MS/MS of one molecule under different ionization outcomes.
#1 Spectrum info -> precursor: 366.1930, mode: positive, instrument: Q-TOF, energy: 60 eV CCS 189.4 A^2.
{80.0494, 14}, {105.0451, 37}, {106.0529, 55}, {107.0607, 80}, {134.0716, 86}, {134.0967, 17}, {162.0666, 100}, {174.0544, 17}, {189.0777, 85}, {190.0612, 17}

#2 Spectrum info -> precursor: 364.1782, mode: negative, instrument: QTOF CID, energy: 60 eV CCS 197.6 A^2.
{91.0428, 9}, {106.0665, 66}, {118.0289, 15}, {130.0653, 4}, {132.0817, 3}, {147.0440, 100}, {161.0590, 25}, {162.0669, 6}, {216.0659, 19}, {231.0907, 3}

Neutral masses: 365.1857 from 366.1930 as [M+H]+; 365.1855 from 364.1782 as [M-H]-.
Formula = C20H23N5O2
Fragments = from the [M-H]- precursor, 216.0659 C10H8N4O2-, 162.0669 C8H8N3O-, 130.0653 C9H8N-, 106.0665 C7H8N-, 91.0428 C6H5N-
Smiles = Cc1cccc(N2CCN(C(=O)c3cc(C)nc4c3c(=O)[nH]n4C)CC2)c1
